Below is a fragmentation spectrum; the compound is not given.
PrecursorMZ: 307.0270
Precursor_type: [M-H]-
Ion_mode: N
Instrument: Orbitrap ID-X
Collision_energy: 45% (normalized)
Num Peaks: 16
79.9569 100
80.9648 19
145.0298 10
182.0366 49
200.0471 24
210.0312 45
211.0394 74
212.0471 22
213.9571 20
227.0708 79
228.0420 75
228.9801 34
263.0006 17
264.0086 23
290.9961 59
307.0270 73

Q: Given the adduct [M-H]-, what is the neutral mass? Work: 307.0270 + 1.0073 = 308.0343 Da.
Q: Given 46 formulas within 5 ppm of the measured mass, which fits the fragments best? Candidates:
C9H13ClN4O4S -1.1 ppm, 73%
C12H14F2O3S2 -3.1 ppm, 89%
C8H11ClFN6O2P -3.5 ppm, 69%
C14H12O6S -3.8 ppm, 98%
Most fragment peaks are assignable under C14H12O6S, so it is kept (-3.8 ppm, RDBE 9).
Breaking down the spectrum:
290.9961 C13H7O6S-, loss of CH4
228.9801 C8H5O6S-, loss of benzene (C6H6)
227.0708 C14H11O3-, loss of sulfur trioxide (O3S)
211.0394 C13H7O3-, loss of CH4O3S
210.0312 C13H6O3-, loss of CH5O3S
182.0366 C12H6O2-, loss of C2H5O4S
79.9569 O3S-, loss of C14H11O3; SO3 radical anion
Which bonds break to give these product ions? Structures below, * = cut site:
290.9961 *Oc1cc(O)c(C(=O)c2ccccc2)cc1S(=O)(=O)O
228.9801 *C(=O)c1cc(S(=O)(=O)O)c(OC)cc1O
227.0708 *c1cc(C(=O)c2ccccc2)c(O)cc1OC
211.0394 *Oc1cc(O)c(C(=O)c2ccccc2)cc1*
Identified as Sulisobenzone (C14H12O6S); SMILES: COc1cc(O)c(C(=O)c2ccccc2)cc1S(=O)(=O)O
Class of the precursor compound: Benzene and substituted derivatives / Benzophenones
